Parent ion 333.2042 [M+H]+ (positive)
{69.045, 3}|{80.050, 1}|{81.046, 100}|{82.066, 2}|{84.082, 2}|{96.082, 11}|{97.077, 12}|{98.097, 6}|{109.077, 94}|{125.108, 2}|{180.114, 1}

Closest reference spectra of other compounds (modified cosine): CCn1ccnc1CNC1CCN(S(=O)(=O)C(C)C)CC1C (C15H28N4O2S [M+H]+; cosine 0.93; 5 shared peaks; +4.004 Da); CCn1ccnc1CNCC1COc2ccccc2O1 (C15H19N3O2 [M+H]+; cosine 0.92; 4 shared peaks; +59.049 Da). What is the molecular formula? C16H24N6O2. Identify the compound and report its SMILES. CCn1cncc1CNC1CCCCN(Cc2nc(C)no2)C1=O. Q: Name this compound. 3-{[(1-ethyl-1H-imidazol-5-yl)methyl]amino}-1-[(3-methyl-1,2,4-oxadiazol-5-yl)methyl]azepan-2-one. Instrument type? Bruker timsTOF Pro 2. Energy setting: 60 eV. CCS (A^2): 172.0.
